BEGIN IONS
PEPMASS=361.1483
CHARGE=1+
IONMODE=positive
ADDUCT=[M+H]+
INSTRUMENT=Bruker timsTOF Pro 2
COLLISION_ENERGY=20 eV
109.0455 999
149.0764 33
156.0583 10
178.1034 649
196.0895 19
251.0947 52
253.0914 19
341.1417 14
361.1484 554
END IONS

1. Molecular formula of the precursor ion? C20H23ClFN2O+
2. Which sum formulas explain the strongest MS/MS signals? 251.0947 C13H16ClN2O+; 178.1034 C11H13FN+; 109.0455 C7H6F+
3. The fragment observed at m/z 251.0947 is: C13H16ClN2O+
4. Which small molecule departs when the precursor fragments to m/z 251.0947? C7H7F
5. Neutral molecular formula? C20H22ClFN2O
6. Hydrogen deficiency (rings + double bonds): 10
7. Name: N-(2-chloro-4,6-dimethylphenyl)-2-{cyclopropyl[(4-fluorophenyl)methyl]amino}acetamide
8. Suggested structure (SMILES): C(C(=O)Nc1c(C)cc(C)cc1Cl)N(Cc1ccc(F)cc1)C1CC1
